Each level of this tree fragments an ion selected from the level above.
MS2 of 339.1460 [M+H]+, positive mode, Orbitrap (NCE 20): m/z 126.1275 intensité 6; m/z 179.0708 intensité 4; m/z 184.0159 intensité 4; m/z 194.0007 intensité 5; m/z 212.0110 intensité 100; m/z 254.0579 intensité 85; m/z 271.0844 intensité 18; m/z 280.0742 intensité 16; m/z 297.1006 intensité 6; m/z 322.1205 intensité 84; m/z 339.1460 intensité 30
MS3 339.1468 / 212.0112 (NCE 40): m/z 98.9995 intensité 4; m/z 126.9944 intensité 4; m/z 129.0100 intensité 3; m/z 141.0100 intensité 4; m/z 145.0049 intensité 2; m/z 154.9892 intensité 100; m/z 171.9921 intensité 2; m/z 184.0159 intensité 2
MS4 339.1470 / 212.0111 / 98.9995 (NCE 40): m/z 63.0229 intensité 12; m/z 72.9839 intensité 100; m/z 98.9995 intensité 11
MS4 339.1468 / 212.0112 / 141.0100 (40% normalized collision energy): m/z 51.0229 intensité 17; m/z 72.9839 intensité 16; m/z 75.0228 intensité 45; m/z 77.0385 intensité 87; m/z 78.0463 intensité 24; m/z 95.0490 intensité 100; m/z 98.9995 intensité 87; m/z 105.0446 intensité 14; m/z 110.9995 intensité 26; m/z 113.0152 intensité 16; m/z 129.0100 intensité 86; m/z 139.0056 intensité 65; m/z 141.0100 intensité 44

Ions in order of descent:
C17H24ClN2O3+, minus C8H17N gives C9H7ClNO3+, minus C4H3NO3 gives C5H4Cl+
C17H24ClN2O3+, minus C8H17N gives C9H7ClNO3+, minus C2HNO2 gives C7H6ClO+
Elemental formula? C17H23ClN2O3
Deduced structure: CC(C)N(C(=O)COc1ccc(Cl)cc1C(N)=O)C1CCCC1
